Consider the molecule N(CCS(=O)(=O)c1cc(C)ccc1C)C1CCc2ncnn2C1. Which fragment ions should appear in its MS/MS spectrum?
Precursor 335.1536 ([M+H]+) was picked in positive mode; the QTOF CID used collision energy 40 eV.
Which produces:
big peaks (over 30%) at m/z 122.0716.
mid-size peaks (5 to 30%) at m/z 252.1057 153.0376 105.0701 96.0558 82.0652 80.0495 68.0495.
small peaks (up to 5%) at m/z 335.1539 240.1059 165.1132 83.0725.
Collision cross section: 177.1
